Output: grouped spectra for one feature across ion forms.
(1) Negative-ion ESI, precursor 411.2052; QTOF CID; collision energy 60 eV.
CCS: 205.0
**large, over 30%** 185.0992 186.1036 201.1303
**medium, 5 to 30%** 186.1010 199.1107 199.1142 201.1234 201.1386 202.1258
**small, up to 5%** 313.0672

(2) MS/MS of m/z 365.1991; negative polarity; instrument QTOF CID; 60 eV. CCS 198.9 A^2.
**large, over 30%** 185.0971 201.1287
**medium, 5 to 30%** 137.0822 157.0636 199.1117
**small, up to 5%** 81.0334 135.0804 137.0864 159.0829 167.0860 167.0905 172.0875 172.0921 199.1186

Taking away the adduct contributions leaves 366.2070 from 411.2052 as [M+HCOO]-; 366.2064 from 365.1991 as [M-H]-.
Molecular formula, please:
C21H26N4O2
Give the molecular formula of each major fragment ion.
from the [M-H]- precursor, 201.1287 C14H17O-; 199.1117 C14H15O-; 185.0971 C13H13O-; 157.0636 C11H9O-; 137.0822 C6H9N4-
Output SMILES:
CC(C)c1ccc2c(c1)C1(CCO2)CC1C(=O)NC1CCc2ncnn2C1
